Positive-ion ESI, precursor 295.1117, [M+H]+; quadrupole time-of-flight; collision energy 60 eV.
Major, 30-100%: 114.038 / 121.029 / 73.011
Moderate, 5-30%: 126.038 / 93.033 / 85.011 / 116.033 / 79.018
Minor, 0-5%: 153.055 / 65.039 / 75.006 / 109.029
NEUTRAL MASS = 294.1038
PRECURSOR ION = C14H19N2O3S+
FRAGMENTS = 153.055 C8H9O3+, 126.038 C6H8NS+, 121.029 C7H5O2+, 114.038 C5H8NS+, 93.033 C6H5O+, 79.018 C5H3O+, 65.039 C5H5+
FORMULA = C14H18N2O3S
RDBE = 7
GROUPS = ester, methoxy, secondary amine, furan, thiazole
NAME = methyl 5-({[(2,4-dimethyl-1,3-thiazol-5-yl)methyl]amino}methyl)-2-methylfuran-3-carboxylate
SMILES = COC(=O)c1cc(CNCc2sc(C)nc2C)oc1C
